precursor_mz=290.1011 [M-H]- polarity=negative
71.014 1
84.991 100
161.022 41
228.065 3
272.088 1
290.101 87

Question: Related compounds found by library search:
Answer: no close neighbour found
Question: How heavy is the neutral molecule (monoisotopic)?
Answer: 291.1082
Question: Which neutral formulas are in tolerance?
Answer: C13H16F3NO3 (+0.5 ppm), C16H15F2NO2 (+4.4 ppm), C10H18ClN5O3 (-4.9 ppm), C6H13F4N7O2 (+5.8 ppm), C15H17NO5 (-7.9 ppm); 31 CHNOPSFCl formulas within 10 ppm
Question: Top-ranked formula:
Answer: C13H16F3NO3
Question: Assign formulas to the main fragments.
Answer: 161.022 C7H4F3O-, 84.991 CF3O-
Question: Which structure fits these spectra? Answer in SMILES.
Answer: CC(O)C(=O)NC(C)(C)c1ccc(OC(F)(F)F)cc1
Question: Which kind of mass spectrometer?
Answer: Bruker timsTOF Pro 2
Question: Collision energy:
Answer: 20/40/60 eV combined
Question: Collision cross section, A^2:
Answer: 163.0
